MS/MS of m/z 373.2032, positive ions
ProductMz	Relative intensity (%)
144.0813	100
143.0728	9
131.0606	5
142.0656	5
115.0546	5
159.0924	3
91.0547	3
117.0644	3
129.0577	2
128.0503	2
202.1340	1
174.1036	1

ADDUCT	[M+H]+
FORMULA	C23H24N4O
PRECURSOR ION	C23H25N4O+
SMILES	Cc1cccc2c(CC(=O)N3CCCN(c4ccccc4C#N)CC3)c[nH]c12
INSTRUMENT	Bruker timsTOF Pro 2
COLLISION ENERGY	60 eV
CCS	191.3
